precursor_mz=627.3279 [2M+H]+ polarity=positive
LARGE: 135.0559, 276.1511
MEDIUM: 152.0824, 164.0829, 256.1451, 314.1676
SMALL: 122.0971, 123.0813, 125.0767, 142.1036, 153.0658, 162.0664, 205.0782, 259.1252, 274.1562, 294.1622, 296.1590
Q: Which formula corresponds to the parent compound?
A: C15H21F2N3O2
Q: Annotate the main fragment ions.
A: 314.1676 C15H22F2N3O2+, 276.1511 C15H19FN3O+, 152.0824 C7H10N3O+, 142.1036 C8H13FN+
Q: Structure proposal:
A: O=C(NCC(F)(F)C1(O)CCCCC1)c1n[nH]c2c1CCC2
Q: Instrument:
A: Bruker timsTOF Pro 2
Q: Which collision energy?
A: 60 eV
Q: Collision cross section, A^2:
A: 263.6
